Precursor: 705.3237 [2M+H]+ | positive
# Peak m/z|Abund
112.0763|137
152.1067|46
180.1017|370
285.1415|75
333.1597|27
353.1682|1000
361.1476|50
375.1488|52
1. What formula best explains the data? C18H22F2N2O3
2. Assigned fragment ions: 180.1017 C10H14NO2+; 152.1067 C9H14NO+; 112.0763 C6H10NO+
3. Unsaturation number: 8
4. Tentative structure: Cc1ccc(NC(=O)C2CCN(C(=O)C3CC3)CC2)cc1OC(F)F
5. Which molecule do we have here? 1-cyclopropanecarbonyl-N-[3-(difluoromethoxy)-4-methylphenyl]piperidine-4-carboxamide
6. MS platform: Bruker timsTOF Pro 2
7. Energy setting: 40 eV
8. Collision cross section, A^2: 246.7
